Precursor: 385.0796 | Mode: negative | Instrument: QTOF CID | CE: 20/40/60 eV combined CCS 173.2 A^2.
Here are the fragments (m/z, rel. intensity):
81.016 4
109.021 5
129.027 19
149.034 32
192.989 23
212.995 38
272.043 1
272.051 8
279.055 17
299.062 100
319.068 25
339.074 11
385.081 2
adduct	[M+HCOO]-
formula	C11H15F3N4O3S
smiles	N1(S(=O)(=O)c2cnn(CC(F)(F)F)c2)CCNC(=O)C1CC
